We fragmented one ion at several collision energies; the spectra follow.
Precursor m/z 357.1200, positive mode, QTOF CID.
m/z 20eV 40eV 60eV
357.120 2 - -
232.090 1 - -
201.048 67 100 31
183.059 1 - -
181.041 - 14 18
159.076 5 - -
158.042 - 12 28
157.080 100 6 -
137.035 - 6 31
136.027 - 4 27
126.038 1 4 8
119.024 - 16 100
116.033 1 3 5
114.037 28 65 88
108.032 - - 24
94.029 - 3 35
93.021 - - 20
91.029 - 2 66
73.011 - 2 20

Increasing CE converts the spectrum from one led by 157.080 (C7H13N2S+) to one led by 119.024 (C6H3N2O+).
Q: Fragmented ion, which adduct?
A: [M+H]+
Q: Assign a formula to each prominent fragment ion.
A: 181.041 C8H6FN2O2+, 158.042 C7H6F2NO+, 157.080 C7H13N2S+, 137.035 C6H5N2O2+, 136.027 C6H4N2O2+, 119.024 C6H3N2O+, 114.037 C5H8NS+, 108.032 C5H4N2O+
Q: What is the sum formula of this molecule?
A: C15H18F2N4O2S
Q: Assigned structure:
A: Cc1cnc(CCN(C)C(=O)Nc2cccc(OCC(F)F)n2)s1
